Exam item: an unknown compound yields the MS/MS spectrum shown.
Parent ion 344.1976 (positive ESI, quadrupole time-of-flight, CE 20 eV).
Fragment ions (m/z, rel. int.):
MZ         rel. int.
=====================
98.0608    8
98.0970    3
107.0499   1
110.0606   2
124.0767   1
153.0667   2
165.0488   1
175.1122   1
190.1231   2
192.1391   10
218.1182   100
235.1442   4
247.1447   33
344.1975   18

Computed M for [M+H]+: 344.1976 - 1.0073 = 343.1903
Against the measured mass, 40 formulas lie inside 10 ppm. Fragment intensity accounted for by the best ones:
C12H25N9OS +0.1 ppm, 99%
C19H25N3O3 +2.1 ppm, 99%
C14H26ClN7O +4.6 ppm, 99%
C13H26N7O2P +5.1 ppm, 99%
Fragment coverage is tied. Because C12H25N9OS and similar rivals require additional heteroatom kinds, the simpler C19H25N3O3 is chosen (+2.1 ppm; RDBE 9).
Explaining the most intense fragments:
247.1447 C14H19N2O2+, loss of C5H7NO
235.1442 C13H19N2O2+, loss of C6H7NO
218.1182 C13H16NO2+, loss of C6H10N2O
192.1391 C12H18NO+, loss of C7H8N2O2
98.0608 C5H8NO+, loss of C14H18N2O2
Proposed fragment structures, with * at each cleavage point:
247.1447 *CNC(=O)N1CCC(COc2ccccc2)CC1
235.1442 *NC(=O)N1CCC(COc2ccccc2)CC1
218.1182 *C(=O)N1CCC(COc2ccccc2)CC1
192.1391 *N1CCC(COc2ccccc2)CC1
Note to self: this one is Cc1noc(C)c1CNC(=O)N1CCC(COc2ccccc2)CC1, C19H25N3O3.
